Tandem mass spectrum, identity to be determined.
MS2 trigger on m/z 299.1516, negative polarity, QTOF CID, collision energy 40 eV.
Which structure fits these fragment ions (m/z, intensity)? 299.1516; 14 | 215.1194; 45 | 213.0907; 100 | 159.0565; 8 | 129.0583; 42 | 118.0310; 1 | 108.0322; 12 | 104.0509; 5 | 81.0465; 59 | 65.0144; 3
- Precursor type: [M-H]-
- Monoisotopic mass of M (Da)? 300.1586
- What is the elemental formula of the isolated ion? C16H19N4O2-
- Fragment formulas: 159.0565 C9H7N2O-, 129.0583 C9H7N-, 108.0322 C5H4N2O-, 104.0509 C7H6N-, 81.0465 C4H5N2-
- Assign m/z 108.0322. C5H4N2O-
- What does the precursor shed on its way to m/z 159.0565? C7H12N2O
- Formula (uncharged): C16H20N4O2
- Unsaturation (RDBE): 9
- What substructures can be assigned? amide, tertiary amine, benzene ring, morpholine, pyrazole
- Structure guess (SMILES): Cc1cc(C(=O)Nc2ccc(CN3CCOCC3)cc2)[nH]n1
